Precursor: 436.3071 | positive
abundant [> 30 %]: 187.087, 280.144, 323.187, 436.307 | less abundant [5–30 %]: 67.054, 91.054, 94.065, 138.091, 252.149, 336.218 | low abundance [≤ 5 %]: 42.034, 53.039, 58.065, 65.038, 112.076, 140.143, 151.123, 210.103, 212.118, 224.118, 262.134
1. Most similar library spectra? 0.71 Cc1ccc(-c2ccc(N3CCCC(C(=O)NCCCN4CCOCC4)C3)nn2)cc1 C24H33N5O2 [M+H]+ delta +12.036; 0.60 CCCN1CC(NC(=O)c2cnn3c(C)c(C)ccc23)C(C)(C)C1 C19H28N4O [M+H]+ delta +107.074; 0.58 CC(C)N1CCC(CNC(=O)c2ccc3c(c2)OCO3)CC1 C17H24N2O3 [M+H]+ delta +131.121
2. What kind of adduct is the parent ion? [M+H]+
3. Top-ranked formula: C26H37N5O
4. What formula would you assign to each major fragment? 323.187 C19H23N4O+; 280.144 C17H18N3O+; 67.054 C5H7+
5. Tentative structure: Cc1ccc(-c2ccc(N3CCCC(C(=O)NCCN(C)C4CCCCC4)C3)nn2)cc1
6. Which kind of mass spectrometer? Orbitrap ID-X, MSn scans merged into one pseudo-MS2
7. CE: merged NCE 20/40/45/60
